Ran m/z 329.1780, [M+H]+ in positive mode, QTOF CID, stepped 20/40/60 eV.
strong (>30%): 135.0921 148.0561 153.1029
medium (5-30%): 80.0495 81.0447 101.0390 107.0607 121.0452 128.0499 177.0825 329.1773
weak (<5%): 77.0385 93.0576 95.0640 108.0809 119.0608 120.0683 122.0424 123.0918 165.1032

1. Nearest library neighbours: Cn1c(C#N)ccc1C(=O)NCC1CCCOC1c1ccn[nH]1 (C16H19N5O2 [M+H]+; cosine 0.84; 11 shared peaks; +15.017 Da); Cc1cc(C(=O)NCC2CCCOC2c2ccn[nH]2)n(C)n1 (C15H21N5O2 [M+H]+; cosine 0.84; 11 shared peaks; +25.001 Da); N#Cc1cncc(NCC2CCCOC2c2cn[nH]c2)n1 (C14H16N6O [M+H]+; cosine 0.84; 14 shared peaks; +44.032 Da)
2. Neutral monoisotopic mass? 328.1699
3. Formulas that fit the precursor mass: C18H21FN4O (+2.4 ppm), C16H26FN2O2P (-2.6 ppm), C17H29ClN2S (-10.0 ppm); 40 CHNOPSFCl formulas within 10 ppm
4. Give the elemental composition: C18H21FN4O
5. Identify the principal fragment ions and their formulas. 153.1029 C8H13N2O+, 148.0561 C9H7FN+, 135.0921 C8H11N2+
6. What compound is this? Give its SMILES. CC(NCC1CCCOC1c1ccn[nH]1)c1ccc(C#N)c(F)c1
